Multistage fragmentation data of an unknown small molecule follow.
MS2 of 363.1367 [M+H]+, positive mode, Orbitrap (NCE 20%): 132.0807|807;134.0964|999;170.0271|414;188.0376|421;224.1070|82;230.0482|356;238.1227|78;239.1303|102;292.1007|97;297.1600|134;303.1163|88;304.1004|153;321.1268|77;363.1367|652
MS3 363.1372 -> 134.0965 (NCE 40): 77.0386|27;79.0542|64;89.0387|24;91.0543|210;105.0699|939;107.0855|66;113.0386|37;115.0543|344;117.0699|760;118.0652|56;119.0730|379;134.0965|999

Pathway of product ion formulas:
C18H23N2O4S+ -(C9H11NO4S)-> C9H12N+
Chemical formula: C18H22N2O4S
Assigned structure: c1ccc2c(c1)CN(C(=O)C1CCS(=O)(=O)C13CN(C(C)=O)C3)CC2
